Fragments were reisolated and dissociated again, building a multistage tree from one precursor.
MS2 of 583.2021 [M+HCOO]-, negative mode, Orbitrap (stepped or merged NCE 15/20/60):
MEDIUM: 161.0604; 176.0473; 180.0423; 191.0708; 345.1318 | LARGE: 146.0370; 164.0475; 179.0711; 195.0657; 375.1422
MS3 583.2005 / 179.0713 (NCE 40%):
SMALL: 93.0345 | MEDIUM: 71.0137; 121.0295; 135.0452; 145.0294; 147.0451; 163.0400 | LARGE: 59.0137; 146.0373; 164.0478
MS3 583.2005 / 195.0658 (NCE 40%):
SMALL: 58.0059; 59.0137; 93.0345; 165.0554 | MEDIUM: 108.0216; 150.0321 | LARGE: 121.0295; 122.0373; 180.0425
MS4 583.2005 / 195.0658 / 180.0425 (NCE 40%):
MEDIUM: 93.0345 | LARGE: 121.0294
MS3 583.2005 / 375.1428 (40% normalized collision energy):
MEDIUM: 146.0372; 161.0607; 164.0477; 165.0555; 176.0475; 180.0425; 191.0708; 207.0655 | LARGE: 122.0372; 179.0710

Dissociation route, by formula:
C27H35O14-, minus C17H24O11 gives C10H11O3-
C27H35O14-, minus C17H24O10 gives C10H11O4-, minus CH3 gives C9H8O4-
C27H35O14-, minus C7H12O7 gives C20H23O7-
{"formula": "C26H34O12", "class": "Lignan glycosides", "smiles": "COc1cc(CC2(O)COC(c3ccc(OC4OC(CO)C(O)C(O)C4O)c(OC)c3)C2CO)ccc1O", "name": "Olivil 4'-O-beta-D-glucopyranoside", "reported_from": "Eucommia ulmoides, Cerbera manghas"}
